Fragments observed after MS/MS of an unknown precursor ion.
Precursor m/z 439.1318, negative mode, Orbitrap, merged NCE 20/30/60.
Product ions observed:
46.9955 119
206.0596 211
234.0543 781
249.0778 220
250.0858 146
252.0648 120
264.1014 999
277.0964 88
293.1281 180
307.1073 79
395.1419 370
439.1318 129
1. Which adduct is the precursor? [M-H]-
2. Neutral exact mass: 440.1406
3. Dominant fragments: 395.1419 C22H23N2O3S-; 307.1073 C18H15N2O3-; 293.1281 C18H17N2O2-; 277.0964 C17H13N2O2-; 264.1014 C17H14NO2-; 250.0858 C16H12NO2-; 46.9955 CH3S-
4. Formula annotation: C23H24N2O5S
5. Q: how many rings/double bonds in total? 13
6. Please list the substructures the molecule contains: carboxylic acid; amide; methoxy; thioether; benzene ring; pyridine
7. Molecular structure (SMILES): COc1ccc(-c2cc(C(=O)NC(CCSC)C(=O)O)c3ccccc3n2)cc1OC
